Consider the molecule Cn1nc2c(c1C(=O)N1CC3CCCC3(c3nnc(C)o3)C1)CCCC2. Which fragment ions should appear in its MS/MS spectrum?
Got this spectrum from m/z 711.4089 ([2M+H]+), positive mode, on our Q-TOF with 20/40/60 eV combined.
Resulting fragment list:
163.087 24
192.113 2
220.109 21
356.208 100
